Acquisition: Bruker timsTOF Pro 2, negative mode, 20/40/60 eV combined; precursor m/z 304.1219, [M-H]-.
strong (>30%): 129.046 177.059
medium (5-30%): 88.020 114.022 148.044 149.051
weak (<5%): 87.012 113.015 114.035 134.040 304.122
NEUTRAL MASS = 305.1288
FORMULA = C14H16FN5O2
RDBE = 9
SMILES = Cc1nnnn1-c1ccc(C(=O)NC2CCCOC2)c(F)c1
